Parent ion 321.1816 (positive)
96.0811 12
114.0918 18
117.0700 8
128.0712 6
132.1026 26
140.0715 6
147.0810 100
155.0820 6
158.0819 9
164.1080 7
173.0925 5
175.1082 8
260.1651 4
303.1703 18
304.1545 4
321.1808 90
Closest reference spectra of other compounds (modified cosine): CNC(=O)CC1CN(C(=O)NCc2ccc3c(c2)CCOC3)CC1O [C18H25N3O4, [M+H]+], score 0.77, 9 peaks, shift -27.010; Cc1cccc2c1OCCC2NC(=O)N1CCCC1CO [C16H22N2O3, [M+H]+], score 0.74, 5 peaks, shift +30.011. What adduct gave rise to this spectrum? [M+H]+. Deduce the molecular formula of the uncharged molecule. C17H24N2O4. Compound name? N-[(3,4-dihydro-1H-2-benzopyran-5-yl)methyl]-4-hydroxy-3-(hydroxymethyl)piperidine-1-carboxamide. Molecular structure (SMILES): C1C(CO)C(O)CCN1C(=O)NCc1cccc2c1CCOC2. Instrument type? Bruker timsTOF Pro 2. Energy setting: 20 eV. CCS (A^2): 171.8.
